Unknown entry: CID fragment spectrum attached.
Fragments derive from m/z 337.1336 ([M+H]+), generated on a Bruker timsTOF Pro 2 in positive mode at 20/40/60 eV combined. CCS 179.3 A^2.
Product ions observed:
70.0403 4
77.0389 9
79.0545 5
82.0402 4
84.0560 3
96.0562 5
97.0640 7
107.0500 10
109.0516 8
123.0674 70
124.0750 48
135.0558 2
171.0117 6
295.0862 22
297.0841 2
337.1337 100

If [M+H]+ is correct, the neutral compound is 337.1336 - 1.0073 = 336.1263 Da.
Elemental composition C15H20N4O3S (+2.1 ppm, RDBE 8), picked from 65 formulas within 10 ppm.
Fragments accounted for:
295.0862 C12H15N4O3S+, loss of propene (C3H6)
123.0674 C5H7N4+, loss of C10H14O3S
109.0516 C4H5N4+, loss of C11H16O3S
107.0500 C7H7O+, loss of C8H14N4O2S
77.0389 C6H5+, loss of C9H16N4O3S; phenyl
Q: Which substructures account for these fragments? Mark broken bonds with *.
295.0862 *Oc1ccc(S(=O)(=O)N2CCCn3ncnc32)cc1C
123.0674 *N1CCCn2ncnc21
107.0500 *Oc1ccc(*)cc1C
Formula C15H20N4O3S - structure Cc1cc(S(=O)(=O)N2CCCn3ncnc32)ccc1OC(C)C.
